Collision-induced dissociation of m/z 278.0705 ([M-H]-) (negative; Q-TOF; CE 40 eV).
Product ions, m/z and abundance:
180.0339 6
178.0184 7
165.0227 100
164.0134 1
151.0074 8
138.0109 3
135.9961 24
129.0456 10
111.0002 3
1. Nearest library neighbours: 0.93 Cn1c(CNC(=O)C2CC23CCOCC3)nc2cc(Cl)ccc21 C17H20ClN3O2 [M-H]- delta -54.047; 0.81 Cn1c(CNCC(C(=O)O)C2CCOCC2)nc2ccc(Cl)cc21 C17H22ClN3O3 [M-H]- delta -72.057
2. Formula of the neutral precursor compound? C13H14ClN3O2
3. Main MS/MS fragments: 178.0184 C8H5ClN3-; 165.0227 C8H6ClN2-; 151.0074 C7H4ClN2-; 135.9961 C7H3ClN-; 129.0456 C8H5N2-
4. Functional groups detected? amide, alcohol, benzene ring, imidazole, aryl chloride
5. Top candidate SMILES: c1cc2c(cc1Cl)nc(CNC(=O)C1(O)CC1)n2C
